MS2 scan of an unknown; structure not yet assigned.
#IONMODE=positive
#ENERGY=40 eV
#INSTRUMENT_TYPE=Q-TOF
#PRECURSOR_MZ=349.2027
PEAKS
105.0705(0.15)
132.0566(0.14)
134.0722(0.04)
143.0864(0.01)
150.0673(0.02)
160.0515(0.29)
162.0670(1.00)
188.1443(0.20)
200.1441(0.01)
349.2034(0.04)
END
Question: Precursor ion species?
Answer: [M+H]+
Question: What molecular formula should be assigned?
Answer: C21H24N4O
Question: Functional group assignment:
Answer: amide, benzene ring, pyridine, piperidine, pyrazole
Question: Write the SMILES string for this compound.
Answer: Cc1ccc(CC2CCCN(C(=O)c3cnc4n[nH]c(C)c4c3)C2)cc1
